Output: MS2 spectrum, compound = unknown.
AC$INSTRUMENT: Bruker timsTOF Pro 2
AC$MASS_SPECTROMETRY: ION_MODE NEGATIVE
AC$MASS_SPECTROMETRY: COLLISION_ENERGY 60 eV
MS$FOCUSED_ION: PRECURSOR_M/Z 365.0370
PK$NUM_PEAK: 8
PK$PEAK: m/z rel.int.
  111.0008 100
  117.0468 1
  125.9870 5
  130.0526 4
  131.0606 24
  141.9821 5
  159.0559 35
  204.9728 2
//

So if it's [M-H]-, the molecule itself is 365.0370 + 1.0073 = 366.0443 Da.
Formula: C16H15ClN2O4S, +0.5 ppm, RDBE 10 (one of 169 candidates at 10 ppm).
With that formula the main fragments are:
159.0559 C9H7N2O-, loss of C7H7ClO3S
131.0606 C8H7N2-, loss of C8H7ClO4S
111.0008 C6H4Cl-, loss of C10H10N2O4S
Confirmed: c1(Cl)cc(S(=O)(=O)N2c3ccccc3NC(=O)C2C)ccc1OC (C16H15ClN2O4S).
